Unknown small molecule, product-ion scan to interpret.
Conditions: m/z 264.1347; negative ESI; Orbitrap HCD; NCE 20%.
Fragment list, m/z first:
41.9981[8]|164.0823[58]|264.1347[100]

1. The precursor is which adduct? [M-H]-
2. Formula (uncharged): C13H19N3O3
3. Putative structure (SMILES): CC(C)c1ncncc1C(=O)NCC(C)(C)C(=O)O
